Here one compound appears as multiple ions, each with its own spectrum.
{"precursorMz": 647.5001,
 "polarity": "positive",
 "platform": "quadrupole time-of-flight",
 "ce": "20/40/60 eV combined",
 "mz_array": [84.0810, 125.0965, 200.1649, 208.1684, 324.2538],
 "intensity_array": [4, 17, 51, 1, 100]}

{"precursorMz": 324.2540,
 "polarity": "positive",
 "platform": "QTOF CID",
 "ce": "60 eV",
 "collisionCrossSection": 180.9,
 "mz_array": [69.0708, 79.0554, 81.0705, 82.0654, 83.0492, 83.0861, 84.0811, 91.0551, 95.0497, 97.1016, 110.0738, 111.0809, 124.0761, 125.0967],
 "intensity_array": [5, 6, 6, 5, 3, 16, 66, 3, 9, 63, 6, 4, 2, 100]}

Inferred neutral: 323.2464 from 647.5001 as [2M+H]+; 323.2467 from 324.2540 as [M+H]+
Neutral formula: C19H33NO3. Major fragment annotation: from the [M+H]+ precursor, 125.0967 C8H13O+, 97.1016 C7H13+, 95.0497 C6H7O+, 84.0811 C5H10N+, 83.0861 C6H11+. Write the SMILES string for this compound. CC1(C)C(C(=O)N2CCC(OCC3CCCCO3)CC2)C1(C)C.
